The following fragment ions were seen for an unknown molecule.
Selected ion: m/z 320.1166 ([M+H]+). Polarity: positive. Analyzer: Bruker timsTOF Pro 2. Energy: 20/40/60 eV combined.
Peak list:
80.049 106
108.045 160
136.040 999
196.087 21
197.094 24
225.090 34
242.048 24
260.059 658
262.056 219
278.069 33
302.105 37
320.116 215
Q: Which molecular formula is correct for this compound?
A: C16H18ClN3O2
Q: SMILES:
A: Cc1ccc(C(=O)Nc2cccc(Cl)c2NC(C)C)c(=O)[nH]1
